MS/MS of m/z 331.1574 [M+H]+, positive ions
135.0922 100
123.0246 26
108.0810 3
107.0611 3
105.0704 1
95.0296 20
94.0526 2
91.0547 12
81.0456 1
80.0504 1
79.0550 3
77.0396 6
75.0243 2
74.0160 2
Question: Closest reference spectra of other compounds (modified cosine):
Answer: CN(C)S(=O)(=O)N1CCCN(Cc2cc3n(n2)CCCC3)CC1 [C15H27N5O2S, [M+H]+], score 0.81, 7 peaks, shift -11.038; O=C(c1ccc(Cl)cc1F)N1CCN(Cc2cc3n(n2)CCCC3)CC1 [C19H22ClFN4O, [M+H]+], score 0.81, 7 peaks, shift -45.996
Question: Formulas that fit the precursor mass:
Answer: C15H24FN2O3P (-2.2 ppm), C17H19FN4O2 (+2.8 ppm), C13H27FO6S (-3.4 ppm), C20H18N4O (+6.2 ppm); 50 CHNOPSFCl formulas within 10 ppm
Question: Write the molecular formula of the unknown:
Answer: C17H19FN4O2
Question: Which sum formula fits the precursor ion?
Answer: C17H20FN4O2+
Question: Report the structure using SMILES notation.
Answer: O=C(CNC(=O)c1ccc(F)cc1)NCc1cc2n(n1)CCCC2
Question: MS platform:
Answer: Bruker timsTOF Pro 2
Question: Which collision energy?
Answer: 60 eV
Question: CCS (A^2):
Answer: 176.0
